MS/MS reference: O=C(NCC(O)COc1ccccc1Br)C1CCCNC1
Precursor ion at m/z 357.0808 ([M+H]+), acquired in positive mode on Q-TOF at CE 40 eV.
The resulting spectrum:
Ion m/z:
74.061, 84.081, 112.076, 130.087, 131.049, 132.058, 184.960, 210.976, 228.003, 246.013, 310.045, 328.056, 339.072, 357.080
relative abundance:
2, 100, 26, 3, 6, 15, 4, 10, 7, 43, 3, 8, 3, 2
